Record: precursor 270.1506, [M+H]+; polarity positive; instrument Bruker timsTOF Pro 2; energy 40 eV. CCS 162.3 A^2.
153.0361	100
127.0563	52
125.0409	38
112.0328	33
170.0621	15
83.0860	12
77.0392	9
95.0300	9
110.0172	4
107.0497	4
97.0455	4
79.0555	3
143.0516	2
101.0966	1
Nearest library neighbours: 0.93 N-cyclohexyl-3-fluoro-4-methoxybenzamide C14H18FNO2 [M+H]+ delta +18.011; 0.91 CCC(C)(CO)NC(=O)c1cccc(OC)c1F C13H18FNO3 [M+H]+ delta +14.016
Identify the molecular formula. C14H20FNO3
Formula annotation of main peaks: 170.0621 C8H9FNO2+; 153.0361 C8H6FO2+; 127.0563 C7H8FO+; 125.0409 C7H6FO+; 112.0328 C6H5FO+
Connectivity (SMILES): COc1cc(C(=O)NC(C)(C)C(C)(C)O)ccc1F
